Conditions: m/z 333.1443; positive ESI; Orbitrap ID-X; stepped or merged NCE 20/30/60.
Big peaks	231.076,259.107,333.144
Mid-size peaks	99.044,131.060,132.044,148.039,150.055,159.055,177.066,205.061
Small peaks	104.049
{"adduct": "[M+H]+", "formula": "C17H20N2O5", "smiles": "C1CC2(OCCO2)c2cc(C(CC)C(=O)OCC)c(C#N)c(=O)n21"}
